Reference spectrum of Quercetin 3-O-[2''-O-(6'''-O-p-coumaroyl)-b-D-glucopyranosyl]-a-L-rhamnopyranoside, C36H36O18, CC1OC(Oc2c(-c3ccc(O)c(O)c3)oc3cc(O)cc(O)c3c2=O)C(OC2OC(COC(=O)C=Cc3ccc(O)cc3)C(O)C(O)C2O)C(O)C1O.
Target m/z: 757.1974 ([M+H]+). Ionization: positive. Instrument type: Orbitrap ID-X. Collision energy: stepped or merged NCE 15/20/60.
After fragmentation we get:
81.0332|4[C5H5O+]  91.0539|13[C7H7+]  119.0489|30[C8H7O+]  147.0438|100[C9H7O2+]  165.0545|26[C9H9O3+]  257.0808|14[C15H13O4+]  275.0918|4[C15H15O5+]  291.0866|6[C15H15O6+]  293.1025|3[C15H17O6+]  303.0502|13[C15H11O7+]  309.0970|19[C15H17O7+]  419.1334|5[C21H23O9+]
